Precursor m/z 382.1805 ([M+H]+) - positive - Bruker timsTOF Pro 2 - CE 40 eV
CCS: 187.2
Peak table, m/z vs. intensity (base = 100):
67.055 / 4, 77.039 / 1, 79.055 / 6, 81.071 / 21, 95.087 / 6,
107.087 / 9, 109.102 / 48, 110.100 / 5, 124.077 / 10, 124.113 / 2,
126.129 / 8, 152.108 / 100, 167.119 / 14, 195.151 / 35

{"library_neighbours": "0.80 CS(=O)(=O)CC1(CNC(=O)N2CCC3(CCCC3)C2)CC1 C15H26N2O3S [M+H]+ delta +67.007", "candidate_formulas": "C11H24F5N7S (-0.5 ppm), C18H27N3O4S (+2.6 ppm), C14H27N3O9 (-4.0 ppm); 71 CHNOPSFCl formulas within 10 ppm", "formula": "C18H27N3O4S", "fragments": "195.151 C11H19N2O+; 167.119 C9H15N2O+; 152.108 C9H14NO+; 126.129 C8H16N+; 124.077 C7H10NO+; 109.102 C8H13+; 107.087 C8H11+; 81.071 C6H9+", "smiles": "CS(=O)(=O)Nc1ccc(OCCNC(=O)N2CCC3(CCC3)CC2)cc1"}
